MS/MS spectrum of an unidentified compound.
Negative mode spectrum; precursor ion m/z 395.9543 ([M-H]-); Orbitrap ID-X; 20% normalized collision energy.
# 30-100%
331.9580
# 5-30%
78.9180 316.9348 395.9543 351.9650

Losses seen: CO2 (carbon dioxide) to 351.9650. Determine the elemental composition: C15H10BrClFN3O2. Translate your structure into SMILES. Cn1cnc2c(F)c(Nc3ccc(Br)cc3Cl)c(C(=O)O)cc21.
